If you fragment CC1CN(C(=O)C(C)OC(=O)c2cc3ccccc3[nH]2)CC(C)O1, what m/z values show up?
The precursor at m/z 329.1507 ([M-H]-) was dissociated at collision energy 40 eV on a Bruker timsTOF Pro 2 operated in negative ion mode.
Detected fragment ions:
strong (>30%): 116.0511 [C8H6N-]
medium (5-30%): 186.0564 [C11H8NO2-] 115.0431 [C8H5N-]
weak (<5%): 160.0392 [C9H6NO2-]
CCS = 179.1
